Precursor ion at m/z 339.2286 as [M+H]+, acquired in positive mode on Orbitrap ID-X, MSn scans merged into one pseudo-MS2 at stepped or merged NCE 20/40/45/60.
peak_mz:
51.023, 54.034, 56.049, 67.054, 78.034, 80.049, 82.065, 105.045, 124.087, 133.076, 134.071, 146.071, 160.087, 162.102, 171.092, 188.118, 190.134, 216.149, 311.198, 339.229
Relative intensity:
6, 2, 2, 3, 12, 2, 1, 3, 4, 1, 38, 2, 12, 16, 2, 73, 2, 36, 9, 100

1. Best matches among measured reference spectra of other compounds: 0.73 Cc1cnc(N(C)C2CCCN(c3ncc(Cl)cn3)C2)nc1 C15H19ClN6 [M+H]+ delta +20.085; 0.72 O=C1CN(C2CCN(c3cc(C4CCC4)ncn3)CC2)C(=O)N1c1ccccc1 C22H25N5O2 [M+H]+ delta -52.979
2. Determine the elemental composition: C19H26N6
3. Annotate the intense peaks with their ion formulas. 216.149 C13H18N3+, 188.118 C11H14N3+, 134.071 C7H8N3+
4. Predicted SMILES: C1(N(C)c2ncc(C)cn2)CCCN(c2cc(C3CCC3)ncn2)C1
5. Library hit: N-[1-(6-cyclobutylpyrimidin-4-yl)piperidin-3-yl]-N,5-dimethylpyrimidin-2-amine
